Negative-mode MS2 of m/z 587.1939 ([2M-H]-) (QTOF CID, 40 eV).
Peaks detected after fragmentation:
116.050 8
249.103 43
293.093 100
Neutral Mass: 294.1004
Formula: C17H14N2O3
Fragments: 293.093 C17H13N2O3-; 249.103 C16H13N2O-; 116.050 C8H6N-
Groups: carboxylic acid; amide; benzene ring; indole
Name: 3-(1H-indole-6-amido)-4-methylbenzoic acid
Smiles: c1(C(=O)Nc2cc(C(=O)O)ccc2C)ccc2cc[nH]c2c1
